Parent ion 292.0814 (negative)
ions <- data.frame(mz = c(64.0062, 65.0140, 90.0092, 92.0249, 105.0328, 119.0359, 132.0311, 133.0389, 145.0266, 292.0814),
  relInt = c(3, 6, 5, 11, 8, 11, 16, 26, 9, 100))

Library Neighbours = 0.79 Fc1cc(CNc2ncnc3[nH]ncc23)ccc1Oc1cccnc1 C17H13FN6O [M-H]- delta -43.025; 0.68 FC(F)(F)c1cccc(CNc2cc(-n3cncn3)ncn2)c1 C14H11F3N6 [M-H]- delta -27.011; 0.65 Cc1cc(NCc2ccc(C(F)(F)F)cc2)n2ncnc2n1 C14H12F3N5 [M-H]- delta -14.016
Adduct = [M-H]-
Formula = C13H10F3N5
Precursor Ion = C13H9F3N5-
Fragments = 145.0266 C7H4F3-, 133.0389 C5H3N5-, 132.0311 C5H2N5-, 119.0359 C5H3N4-
Groups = benzene ring, pyrazole, pyrimidine, trifluoromethyl
Smiles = FC(F)(F)c1cccc(CNc2ncnc3[nH]ncc23)c1
Instrument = Orbitrap ID-X
Collision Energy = stepped or merged NCE 20/45/60
